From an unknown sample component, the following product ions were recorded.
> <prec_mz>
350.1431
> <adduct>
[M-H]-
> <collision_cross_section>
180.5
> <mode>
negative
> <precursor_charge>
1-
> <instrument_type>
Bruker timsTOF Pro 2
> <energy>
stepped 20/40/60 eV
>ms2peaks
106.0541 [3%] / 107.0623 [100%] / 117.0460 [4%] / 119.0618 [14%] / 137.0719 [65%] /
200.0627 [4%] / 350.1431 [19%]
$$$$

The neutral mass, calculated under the [M-H]- assumption, is 350.1431 + 1.0073 = 351.1504 Da.
Of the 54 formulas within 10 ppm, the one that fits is C19H18FN5O (+2.4 ppm, RDBE 13).
The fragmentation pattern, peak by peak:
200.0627 C11H7FN3-, loss of C8H10N2O
137.0719 C7H9N2O-, loss of C12H8FN3
119.0618 C7H7N2-, loss of C12H10FN3O
117.0460 C7H5N2-, loss of C12H12FN3O
Substructure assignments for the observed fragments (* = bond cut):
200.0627 *Nc1c(C#N)cnc2c(C)cc(F)cc12
137.0719 *C1CCOC1c1ncc[nH]1
These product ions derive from Cc1cc(F)cc2c(NCC3CCOC3c3ncc[nH]3)c(C#N)cnc12, molecular formula C19H18FN5O.
